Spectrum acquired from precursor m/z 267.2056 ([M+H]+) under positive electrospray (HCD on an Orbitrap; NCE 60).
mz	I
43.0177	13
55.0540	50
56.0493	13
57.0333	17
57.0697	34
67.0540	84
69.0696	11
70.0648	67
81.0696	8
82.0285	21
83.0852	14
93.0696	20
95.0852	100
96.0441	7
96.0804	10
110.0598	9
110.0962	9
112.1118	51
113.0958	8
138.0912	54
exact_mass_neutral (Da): 266.1994. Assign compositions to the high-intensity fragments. 95.0852 C7H11+, 70.0648 C4H8N+, 67.0540 C5H7+. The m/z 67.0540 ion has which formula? C5H7+. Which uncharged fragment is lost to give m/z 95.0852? C8H16N2O2. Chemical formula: C15H26N2O2. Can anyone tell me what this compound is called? N-[(cyclohex-1-en-1-yl)methyl]-4-hydroxy-3,3-dimethylpiperidine-1-carboxamide. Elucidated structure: CC1(C)CN(C(=O)NCC2=CCCCC2)CCC1O.
